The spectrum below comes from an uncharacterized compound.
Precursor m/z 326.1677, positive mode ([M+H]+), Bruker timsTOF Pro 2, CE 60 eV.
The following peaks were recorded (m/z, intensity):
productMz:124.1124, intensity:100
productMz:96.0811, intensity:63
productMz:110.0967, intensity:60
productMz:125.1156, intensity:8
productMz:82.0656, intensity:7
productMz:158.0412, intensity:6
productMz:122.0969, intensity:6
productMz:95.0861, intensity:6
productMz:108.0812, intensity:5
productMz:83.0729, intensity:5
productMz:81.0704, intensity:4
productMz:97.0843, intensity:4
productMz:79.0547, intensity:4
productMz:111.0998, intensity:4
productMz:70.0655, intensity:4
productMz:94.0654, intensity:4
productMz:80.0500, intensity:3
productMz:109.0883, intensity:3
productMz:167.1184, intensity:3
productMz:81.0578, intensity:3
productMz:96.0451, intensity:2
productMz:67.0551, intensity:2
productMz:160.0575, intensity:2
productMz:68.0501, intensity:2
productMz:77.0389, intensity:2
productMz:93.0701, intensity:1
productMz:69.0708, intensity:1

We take [M+H]+, so the intact neutral weighs 326.1677 - 1.0073 = 325.1604 Da.
Mass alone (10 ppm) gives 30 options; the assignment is C16H21F2N3O2, error +0.7 ppm, RDBE 7.
Annotated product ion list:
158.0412 C7H6F2NO+, loss of C9H16N2O
124.1124 C8H14N+, loss of C8H8F2N2O2
122.0969 C8H12N+, loss of C8H10F2N2O2
110.0967 C7H12N+, loss of C9H10F2N2O2
96.0811 C6H10N+, loss of C10H12F2N2O2
95.0861 C7H11+, loss of C9H11F2N3O2
82.0656 C5H8N+, loss of C11H14F2N2O2
Observed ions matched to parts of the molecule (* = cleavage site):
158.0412 *c1cc(OCC(F)F)ccn1
124.1124 *CC12CCCN1CCC2
122.0969 *CC12CCCN1CCC2
110.0967 *C12CCCN1CCC2
Top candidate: 4-(2,2-difluoroethoxy)-N-[(hexahydro-1H-pyrrolizin-7a-yl)methyl]pyridine-2-carboxamide, C16H21F2N3O2, SMILES O=C(NCC12CCCN1CCC2)c1cc(OCC(F)F)ccn1
